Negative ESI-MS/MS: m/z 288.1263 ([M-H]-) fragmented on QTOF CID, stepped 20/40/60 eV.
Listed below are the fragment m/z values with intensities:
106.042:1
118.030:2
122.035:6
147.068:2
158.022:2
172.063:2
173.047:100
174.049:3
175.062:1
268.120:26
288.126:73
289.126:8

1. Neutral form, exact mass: 289.1339
2. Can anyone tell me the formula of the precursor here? C14H15FN5O-
3. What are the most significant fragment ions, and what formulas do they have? 268.120 C14H14N5O-, 173.047 C8H5N4O-
4. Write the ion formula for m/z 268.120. C14H14N5O-
5. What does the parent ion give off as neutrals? FH (hydrogen fluoride) to 268.120
6. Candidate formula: C14H16FN5O
7. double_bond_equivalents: 9
8. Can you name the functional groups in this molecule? urea; pyridine
9. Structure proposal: n12cc(NC(=O)N3CC(F)(C4CC4)C3)ccc1nc(C)n2
